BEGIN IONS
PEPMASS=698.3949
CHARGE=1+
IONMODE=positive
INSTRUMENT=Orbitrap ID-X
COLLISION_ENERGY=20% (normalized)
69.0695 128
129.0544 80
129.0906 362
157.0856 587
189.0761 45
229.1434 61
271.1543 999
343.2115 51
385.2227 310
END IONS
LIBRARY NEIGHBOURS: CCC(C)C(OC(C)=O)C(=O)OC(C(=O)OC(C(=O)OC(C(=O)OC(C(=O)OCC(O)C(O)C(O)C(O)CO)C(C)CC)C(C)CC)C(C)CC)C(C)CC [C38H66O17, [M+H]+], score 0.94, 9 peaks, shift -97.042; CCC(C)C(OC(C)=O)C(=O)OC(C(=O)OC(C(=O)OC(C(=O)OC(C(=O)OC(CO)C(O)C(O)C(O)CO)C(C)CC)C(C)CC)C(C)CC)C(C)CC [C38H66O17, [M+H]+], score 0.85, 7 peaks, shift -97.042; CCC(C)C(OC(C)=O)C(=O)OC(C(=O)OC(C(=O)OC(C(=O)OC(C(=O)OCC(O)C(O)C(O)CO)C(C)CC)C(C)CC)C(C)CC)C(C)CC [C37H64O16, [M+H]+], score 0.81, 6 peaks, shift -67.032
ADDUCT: [M+NH4]+
FORMULA: C32H56O15
CLASS: Peptidomimetics / Depsipeptides
SMILES: CCC(C)C(OC(C)=O)C(=O)OC(C(=O)OC(C(=O)OC(C(=O)OCC(O)C(O)C(O)C(O)CO)C(C)CC)C(C)CC)C(C)CC
